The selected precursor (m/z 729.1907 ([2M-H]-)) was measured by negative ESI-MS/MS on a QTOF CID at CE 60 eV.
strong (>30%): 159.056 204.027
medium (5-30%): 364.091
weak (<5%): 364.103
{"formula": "C17H14F3N3O3", "smiles": "FC(F)(F)Oc1ccc(C(=O)NC(C)c2ccc3[nH]c(=O)[nH]c3c2)cc1"}
